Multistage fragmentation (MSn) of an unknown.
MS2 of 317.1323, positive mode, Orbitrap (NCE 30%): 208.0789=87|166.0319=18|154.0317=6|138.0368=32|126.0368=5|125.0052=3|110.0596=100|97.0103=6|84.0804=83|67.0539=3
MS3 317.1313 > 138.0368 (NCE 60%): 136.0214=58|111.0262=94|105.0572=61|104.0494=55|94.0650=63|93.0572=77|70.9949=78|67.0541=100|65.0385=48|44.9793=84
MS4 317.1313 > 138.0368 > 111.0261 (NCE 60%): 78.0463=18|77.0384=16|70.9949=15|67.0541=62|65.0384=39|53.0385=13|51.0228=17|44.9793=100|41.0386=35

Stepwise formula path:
C17H21N2O2S+ -(C10H13NO2)-> C7H8NS+ -(CHN)-> C6H7S+
ADDUCT: [M+H]+
FORMULA: C17H20N2O2S
SMILES: Cc1cccc(OC2CCN(C(=O)Cc3cccs3)CC2)n1
